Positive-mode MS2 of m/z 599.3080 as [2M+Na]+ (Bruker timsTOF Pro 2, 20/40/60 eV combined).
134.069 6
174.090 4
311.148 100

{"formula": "C15H20N4O2", "smiles": "Cc1cc(NC(=O)NC(CO)Cc2ccccc2)nn1C", "name": "3-(1,5-dimethyl-1H-pyrazol-3-yl)-1-[(2R)-1-hydroxy-3-phenylpropan-2-yl]urea"}
